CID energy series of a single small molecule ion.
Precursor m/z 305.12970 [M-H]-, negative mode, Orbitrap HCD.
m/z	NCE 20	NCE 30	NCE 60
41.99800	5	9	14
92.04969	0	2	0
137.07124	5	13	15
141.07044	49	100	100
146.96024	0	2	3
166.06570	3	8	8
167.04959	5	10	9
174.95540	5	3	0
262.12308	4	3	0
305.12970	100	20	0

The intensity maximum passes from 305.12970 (C19H17N2O2-) at low energy to 141.07044 (C11H9-) at high energy.
Question: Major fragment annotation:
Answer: 167.04959 C12H7O-, 141.07044 C11H9-, 137.07124 C7H9N2O-, 41.99800 CNO-
Question: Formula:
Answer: C19H18N2O2
Question: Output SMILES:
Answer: c1(NC(=O)Cc2cccc3ccccc23)onc2c1CCCC2
